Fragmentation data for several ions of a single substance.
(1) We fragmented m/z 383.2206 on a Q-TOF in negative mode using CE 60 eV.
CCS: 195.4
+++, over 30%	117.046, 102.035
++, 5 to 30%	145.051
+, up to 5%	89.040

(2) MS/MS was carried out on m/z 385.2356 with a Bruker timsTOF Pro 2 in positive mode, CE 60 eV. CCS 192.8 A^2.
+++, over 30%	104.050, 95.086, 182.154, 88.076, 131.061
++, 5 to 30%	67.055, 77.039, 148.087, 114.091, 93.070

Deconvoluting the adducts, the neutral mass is 384.2279 from 383.2206 as [M-H]-, 384.2283 from 385.2356 as [M+H]+.
1. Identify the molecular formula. C20H28N6O2
2. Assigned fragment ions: from the [M+H]+ precursor, 182.154 C11H20NO+, 95.086 C7H11+, 88.076 C4H10NO+, 77.039 C6H5+, 67.055 C5H7+
3. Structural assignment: CC(NC(=O)Cn1nnc(-c2ccccc2)n1)C1(N2CCOCC2)CCCC1
4. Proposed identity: N-{1-[1-(morpholin-4-yl)cyclopentyl]ethyl}-2-(5-phenyl-2H-1,2,3,4-tetrazol-2-yl)acetamide
